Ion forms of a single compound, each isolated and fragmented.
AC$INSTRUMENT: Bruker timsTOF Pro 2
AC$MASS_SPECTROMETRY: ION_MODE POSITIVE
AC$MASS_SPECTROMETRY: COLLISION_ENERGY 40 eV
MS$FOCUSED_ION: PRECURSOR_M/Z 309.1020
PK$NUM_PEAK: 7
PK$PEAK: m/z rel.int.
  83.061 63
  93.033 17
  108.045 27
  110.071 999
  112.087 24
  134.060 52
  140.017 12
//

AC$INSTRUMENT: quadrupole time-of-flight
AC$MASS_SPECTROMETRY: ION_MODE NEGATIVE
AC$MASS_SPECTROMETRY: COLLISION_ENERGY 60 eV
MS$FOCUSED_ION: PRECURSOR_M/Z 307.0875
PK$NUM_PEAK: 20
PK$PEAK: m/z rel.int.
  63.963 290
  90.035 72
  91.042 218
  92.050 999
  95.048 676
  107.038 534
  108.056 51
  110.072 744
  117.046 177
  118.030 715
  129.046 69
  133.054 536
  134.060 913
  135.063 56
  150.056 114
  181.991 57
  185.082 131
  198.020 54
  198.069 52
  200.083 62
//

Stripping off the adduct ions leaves 308.0947 from 309.1020 as [M+H]+, 308.0948 from 307.0875 as [M-H]-.
1. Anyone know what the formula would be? C13H16N4O3S
2. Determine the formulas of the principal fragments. from the [M+H]+ precursor, 134.060 C8H8NO+, 110.071 C5H8N3+, 83.061 C4H7N2+
3. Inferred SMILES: CC(=O)Nc1ccc(S(=O)(=O)Nc2cc(C)nn2C)cc1
